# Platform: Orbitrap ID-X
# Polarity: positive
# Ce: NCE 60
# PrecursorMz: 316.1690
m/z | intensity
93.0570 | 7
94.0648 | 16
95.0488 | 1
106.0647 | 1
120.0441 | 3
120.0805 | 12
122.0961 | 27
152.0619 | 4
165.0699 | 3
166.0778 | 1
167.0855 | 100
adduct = [M+H]+
neutral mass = 315.1623
candidate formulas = C22H21NO (-1.9 ppm), C17H21F4N (+2.3 ppm), C11H26FN3O4S (-3.4 ppm), C8H26N7O2PS (+3.5 ppm); 15 CHNOPSFCl formulas within 5 ppm
formula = C22H21NO
smiles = c1(N(CC)C(=O)Cc2ccc(-c3ccccc3)cc2)ccccc1
